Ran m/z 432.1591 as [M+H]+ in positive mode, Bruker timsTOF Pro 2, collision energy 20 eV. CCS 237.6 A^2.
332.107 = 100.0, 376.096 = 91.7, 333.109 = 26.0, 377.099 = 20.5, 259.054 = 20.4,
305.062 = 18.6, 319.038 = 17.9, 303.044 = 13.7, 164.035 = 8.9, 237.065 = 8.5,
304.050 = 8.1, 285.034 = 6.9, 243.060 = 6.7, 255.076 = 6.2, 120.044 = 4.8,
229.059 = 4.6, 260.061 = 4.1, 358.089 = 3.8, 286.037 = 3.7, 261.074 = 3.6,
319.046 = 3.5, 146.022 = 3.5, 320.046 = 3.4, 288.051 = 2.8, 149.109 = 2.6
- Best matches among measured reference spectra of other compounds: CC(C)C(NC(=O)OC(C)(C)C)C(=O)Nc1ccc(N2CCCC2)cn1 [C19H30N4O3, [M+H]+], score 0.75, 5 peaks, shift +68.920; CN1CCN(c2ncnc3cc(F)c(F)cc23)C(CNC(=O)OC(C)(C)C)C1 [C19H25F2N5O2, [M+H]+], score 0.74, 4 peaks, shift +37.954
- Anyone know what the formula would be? C21H25N3O5S
- Structure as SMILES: CC(C)(C)OC(=O)Nc1ccc(C(=O)Nc2cccc(S(=O)(=O)NC3CC3)c2)cc1
- What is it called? tert-butyl N-(4-{[3-(cyclopropylsulfamoyl)phenyl]carbamoyl}phenyl)carbamate
